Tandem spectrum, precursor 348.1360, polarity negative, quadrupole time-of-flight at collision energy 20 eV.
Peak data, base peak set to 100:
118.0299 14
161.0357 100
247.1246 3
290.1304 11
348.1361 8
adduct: [M-H]-
formula: C20H19N3O3
fragments: 290.1304 C18H16N3O-, 161.0357 C8H5N2O2-, 118.0299 C7H4NO-
groups: amide; benzene ring
smiles: N(C(=O)COc1ccc(-c2nnco2)cc1)C(c1ccccc1)C1CC1
